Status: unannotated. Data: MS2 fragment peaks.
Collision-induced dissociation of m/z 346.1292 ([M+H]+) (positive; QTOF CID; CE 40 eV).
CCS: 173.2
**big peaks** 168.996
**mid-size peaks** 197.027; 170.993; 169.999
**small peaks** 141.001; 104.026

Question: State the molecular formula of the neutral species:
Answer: C16H21F2NO3S
Question: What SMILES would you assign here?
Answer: CN(C(=O)c1ccccc1S(=O)(=O)CC)C1CCC(F)(F)CC1
Question: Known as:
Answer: N-(4,4-difluorocyclohexyl)-2-(ethanesulfonyl)-N-methylbenzamide
